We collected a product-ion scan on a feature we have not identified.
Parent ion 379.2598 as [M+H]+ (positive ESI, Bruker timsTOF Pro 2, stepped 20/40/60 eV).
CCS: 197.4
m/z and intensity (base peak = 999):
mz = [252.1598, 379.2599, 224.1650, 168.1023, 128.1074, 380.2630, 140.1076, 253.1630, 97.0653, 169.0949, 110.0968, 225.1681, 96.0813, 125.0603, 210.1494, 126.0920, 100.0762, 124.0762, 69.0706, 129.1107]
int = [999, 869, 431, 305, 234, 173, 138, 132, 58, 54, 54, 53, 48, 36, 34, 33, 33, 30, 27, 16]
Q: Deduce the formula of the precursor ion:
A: C21H35N2O4+
Q: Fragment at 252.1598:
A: C14H22NO3+
Q: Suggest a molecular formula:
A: C21H34N2O4
Q: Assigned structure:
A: CC(CCC(=O)N1CCOCC2(CC2)C1)CC(=O)N1CCOCC2(CC2)C1
